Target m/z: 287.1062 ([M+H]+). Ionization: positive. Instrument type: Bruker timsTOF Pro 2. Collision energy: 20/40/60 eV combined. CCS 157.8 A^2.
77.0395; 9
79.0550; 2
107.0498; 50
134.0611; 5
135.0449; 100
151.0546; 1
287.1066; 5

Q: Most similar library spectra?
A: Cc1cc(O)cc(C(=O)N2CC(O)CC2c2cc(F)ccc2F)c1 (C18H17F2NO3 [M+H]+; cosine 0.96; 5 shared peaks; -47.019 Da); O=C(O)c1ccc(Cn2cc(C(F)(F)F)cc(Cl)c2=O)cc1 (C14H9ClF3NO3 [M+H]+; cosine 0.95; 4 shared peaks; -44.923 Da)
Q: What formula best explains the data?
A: C12H18N2O4S
Q: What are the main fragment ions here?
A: 135.0449 C8H7O2+, 107.0498 C7H7O+, 77.0395 C6H5+
Q: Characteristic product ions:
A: 77.0395 = phenyl
Q: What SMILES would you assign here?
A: CCN(CC)S(=O)(=O)NCc1ccc(C(=O)O)cc1
